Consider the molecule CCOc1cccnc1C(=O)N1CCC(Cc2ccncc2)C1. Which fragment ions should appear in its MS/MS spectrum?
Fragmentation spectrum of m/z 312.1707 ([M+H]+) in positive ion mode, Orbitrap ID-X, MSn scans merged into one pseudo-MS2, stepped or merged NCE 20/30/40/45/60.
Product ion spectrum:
major [30-100%]: m/z 122.0599, 150.0549, 312.1708
moderate [5-30%]: m/z 51.0229, 78.0337, 94.0649, 104.0493
